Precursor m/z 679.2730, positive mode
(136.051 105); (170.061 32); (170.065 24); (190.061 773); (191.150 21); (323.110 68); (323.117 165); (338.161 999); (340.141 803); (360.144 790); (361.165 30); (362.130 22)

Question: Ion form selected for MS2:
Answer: [2M+H]+
Question: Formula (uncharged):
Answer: C17H17N5O3
Question: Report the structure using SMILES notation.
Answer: c1ccn2c(=O)n(CCC(=O)Nc3ccc(C(N)=O)cc3C)nc2c1
Question: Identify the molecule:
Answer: 3-methyl-4-(3-{3-oxo-2H,3H-[1,2,4]triazolo[4,3-a]pyridin-2-yl}propanamido)benzamide
Question: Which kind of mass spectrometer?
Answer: Bruker timsTOF Pro 2
Question: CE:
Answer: 40 eV
Question: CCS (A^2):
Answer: 244.2
